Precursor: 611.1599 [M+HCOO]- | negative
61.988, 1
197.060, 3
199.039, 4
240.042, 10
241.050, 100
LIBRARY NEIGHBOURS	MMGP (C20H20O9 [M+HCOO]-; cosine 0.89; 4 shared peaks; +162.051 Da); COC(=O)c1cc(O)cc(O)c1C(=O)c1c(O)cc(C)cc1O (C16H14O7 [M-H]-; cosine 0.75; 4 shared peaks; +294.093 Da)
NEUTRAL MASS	566.1636
CANDIDATE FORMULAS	C32H19FN8O2 (+0.3 ppm), C24H29ClF2N8S2 (+0.7 ppm), C26H30O14 (-3.3 ppm), C18H34Cl2F2N8O2S2 (+4.5 ppm), C20H31ClF4N4O6S (+4.9 ppm); 358 CHNOPSFCl formulas within 5 ppm
FORMULA	C26H30O14
RDBE	12
NP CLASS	Shikimates and Phenylpropanoids / Isoflavonoids
NAME	Mulberroside F
SMILES	C1(O)C(O)C(CO)OC(Oc2cc(O)cc(-c3cc4ccc(OC5OC(CO)C(O)C(O)C5O)cc4o3)c2)C1O
INSTRUMENT	Orbitrap ID-X
COLLISION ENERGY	NCE 60%
